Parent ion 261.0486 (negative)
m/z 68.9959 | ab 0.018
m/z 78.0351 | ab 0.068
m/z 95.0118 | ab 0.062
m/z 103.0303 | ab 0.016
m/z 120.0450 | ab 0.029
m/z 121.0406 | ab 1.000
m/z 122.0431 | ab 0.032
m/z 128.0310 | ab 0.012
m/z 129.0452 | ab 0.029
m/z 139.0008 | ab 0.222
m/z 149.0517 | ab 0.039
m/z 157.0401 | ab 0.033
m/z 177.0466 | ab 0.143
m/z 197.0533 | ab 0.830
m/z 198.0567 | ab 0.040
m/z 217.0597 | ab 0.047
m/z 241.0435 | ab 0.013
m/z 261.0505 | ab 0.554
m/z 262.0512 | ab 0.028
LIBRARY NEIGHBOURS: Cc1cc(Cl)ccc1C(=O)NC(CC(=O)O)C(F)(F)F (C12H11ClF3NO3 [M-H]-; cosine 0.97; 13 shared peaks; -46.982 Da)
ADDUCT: [M-H]-
CANDIDATE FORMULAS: C14H12FO2P (-0.1 ppm), C10H9F3N2O3 (-2.5 ppm), C9H15N2O3PS (+6.8 ppm); 35 CHNOPSFCl formulas within 10 ppm
FORMULA: C10H9F3N2O3
FRAGMENTS: 197.0533 C9H7F2N2O-, 139.0008 C4H2F3O2-, 121.0406 C6H5N2O-
SMILES: O=C(O)CC(NC(=O)c1ccncc1)C(F)(F)F
INSTRUMENT: Bruker timsTOF Pro 2
COLLISION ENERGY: stepped 20/40/60 eV
CCS: 207.6
